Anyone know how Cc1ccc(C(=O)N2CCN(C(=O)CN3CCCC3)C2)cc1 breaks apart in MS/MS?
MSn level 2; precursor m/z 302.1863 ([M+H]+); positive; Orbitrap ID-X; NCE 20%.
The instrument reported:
- Abundant (over 30%): 84.080 [C5H10N+], 246.124 [C13H16N3O2+]
- Less abundant (5 to 30%): 119.049 [C8H7O+], 166.134 [C9H16N3+], 202.134 [C12H16N3+], 228.113 [C13H14N3O+], 302.185 [C17H24N3O2+]
- Low abundance (up to 5%): 112.075 [C6H10NO+], 230.117
